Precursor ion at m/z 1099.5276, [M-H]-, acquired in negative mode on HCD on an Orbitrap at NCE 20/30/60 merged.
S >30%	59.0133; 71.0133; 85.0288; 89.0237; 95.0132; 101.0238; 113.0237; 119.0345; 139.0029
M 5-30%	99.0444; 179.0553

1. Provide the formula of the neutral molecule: C54H84O23
2. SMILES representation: CC(=O)OC(C)C(C)C(=O)OCC12C3CC4(C)C(=CCC5C6(C)CCC(OC7OC(C(=O)O)C(OC8OC(CO)C(O)C(O)C8O)C(O)C7OC7OCC(O)C(O)C7O)C(C)(CO)C6CCC54C)C1CC(C)(C)C(O3)C2O
3. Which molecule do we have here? Sodium aescinate
